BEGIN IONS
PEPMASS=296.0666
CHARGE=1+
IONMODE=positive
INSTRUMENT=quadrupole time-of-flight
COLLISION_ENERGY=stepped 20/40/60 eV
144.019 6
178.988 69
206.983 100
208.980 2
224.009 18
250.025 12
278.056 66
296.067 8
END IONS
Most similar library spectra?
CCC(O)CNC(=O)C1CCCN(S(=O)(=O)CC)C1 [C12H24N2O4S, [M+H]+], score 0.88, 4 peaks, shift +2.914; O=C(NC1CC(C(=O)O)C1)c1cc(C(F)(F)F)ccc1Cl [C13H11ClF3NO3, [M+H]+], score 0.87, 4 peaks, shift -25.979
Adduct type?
[M+H]+
exact_mass_neutral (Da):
295.0587
State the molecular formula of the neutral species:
C12H13ClF3NO2
double_bond_equivalents:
5
Molecular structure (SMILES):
CC(CCO)NC(=O)c1cc(Cl)cc(C(F)(F)F)c1
